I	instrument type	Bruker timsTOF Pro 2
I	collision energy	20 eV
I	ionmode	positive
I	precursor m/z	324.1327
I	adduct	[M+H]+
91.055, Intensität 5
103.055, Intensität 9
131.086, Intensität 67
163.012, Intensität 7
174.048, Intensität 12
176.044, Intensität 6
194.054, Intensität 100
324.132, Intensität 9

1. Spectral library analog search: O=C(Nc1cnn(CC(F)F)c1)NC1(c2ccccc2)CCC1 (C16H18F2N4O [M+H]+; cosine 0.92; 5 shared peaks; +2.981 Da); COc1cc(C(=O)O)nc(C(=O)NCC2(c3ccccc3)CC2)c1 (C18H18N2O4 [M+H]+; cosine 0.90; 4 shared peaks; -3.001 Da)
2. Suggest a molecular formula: C16H16F3N3O
3. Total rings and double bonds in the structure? 9
4. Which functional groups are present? amide; benzene ring; imidazole; trifluoromethyl
5. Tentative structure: C(=O)(c1nc[nH]c1C(F)(F)F)N(C)CC1(c2ccccc2)CC1
